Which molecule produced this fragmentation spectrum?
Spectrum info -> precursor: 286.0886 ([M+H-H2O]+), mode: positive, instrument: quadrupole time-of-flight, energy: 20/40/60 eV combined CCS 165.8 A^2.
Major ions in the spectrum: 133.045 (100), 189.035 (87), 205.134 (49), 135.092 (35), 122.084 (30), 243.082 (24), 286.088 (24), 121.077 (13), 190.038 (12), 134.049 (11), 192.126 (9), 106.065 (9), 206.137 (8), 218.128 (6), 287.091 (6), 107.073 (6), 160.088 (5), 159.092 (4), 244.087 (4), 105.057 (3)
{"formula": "C16H14FNO4", "name": "1-({[5-(4-fluorophenyl)furan-2-yl]formamido}methyl)cyclopropane-1-carboxylic acid", "smiles": "O=C(NCC1(C(=O)O)CC1)c1ccc(-c2ccc(F)cc2)o1"}
